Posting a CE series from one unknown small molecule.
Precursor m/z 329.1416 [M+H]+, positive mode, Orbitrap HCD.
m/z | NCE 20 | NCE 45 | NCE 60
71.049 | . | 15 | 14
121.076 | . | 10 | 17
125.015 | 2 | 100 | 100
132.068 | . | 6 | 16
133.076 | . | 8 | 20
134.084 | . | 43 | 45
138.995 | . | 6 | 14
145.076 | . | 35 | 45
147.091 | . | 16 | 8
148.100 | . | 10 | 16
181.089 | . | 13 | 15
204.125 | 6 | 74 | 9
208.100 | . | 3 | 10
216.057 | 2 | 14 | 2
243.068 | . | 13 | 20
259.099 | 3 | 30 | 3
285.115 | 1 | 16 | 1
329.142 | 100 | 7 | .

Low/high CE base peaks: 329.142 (C19H22ClN2O+) / 125.015 (C7H6Cl+).
{"formula": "C19H21ClN2O", "smiles": "CC1CCN(c2cc(N)cc(C(=O)c3ccc(Cl)cc3)c2)CC1"}
